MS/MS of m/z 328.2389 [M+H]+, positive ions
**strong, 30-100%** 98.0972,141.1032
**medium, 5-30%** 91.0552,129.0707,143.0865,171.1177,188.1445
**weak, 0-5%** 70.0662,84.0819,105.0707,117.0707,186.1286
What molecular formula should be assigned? C20H29N3O
Label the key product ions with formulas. 188.1445 C13H18N+; 141.1032 C7H13N2O+; 129.0707 C10H9+; 98.0972 C6H12N+; 91.0552 C7H7+
Signature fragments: 91.0552 = benzyl/tropylium, 84.0819 = tetrahydropyridinium (piperidine type), 70.0662 = pyrrolinium (proline/pyrrolidine immonium)
Contained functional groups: tertiary amine; urea; benzene ring; piperidine; pyrrolidine
Structure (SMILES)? CN1CCCC(NC(=O)N2C3CCC2CC(c2ccccc2)C3)C1
MS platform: Bruker timsTOF Pro 2
CE: 40 eV
Collision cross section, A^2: 193.5
